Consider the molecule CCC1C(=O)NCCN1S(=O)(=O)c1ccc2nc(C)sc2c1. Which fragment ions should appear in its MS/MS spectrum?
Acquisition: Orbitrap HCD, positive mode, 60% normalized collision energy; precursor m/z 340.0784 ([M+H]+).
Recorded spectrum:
149.029|999 "C8H7NS+"; 148.021|173 "C8H6NS+"; 176.028|156; 70.065|130 "C4H8N+"; 181.019|120; 58.065|106 "C3H8N+"; 166.032|81; 164.016|41; 150.037|26 "C8H8NS+"; 211.984|22 "C8H6NO2S2+"; 195.988|22 "C8H6NOS2+"; 71.060|22 "C3H7N2+"; 44.049|21 "C2H6N+"
